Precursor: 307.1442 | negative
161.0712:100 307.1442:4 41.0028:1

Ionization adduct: [M-H]-. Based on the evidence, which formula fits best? C19H20N2O2. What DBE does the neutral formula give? 11. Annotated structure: O=C(CCCc1ccccc1)Nc1ccc2c(c1)CCC(=O)N2. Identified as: N-(2-oxo-1,2,3,4-tetrahydroquinolin-6-yl)-4-phenylbutanamide. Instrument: Orbitrap ID-X. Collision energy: NCE 45.
